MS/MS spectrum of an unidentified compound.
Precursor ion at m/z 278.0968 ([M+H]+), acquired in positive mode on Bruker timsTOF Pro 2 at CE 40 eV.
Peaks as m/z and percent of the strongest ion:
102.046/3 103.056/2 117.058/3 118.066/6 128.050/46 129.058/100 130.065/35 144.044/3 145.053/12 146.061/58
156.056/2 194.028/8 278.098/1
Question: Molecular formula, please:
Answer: C13H15N3O2S
Question: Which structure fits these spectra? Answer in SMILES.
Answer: NC1CCN(S(=O)(=O)c2cccc3cnccc23)C1
